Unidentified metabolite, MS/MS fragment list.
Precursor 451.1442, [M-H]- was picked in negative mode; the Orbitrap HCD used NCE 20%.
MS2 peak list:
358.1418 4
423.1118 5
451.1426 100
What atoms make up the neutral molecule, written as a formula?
C23H24N4O4S
Which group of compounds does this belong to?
Imidazoles
Which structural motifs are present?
aniline nitrogen; sulfonamide; benzene ring; imidazole; pyrimidine
Which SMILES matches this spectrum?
CCOc1ccc(S(=O)(=O)Nc2ccc(-c3cn4ccc(C)nc4n3)cc2)c(OCC)c1
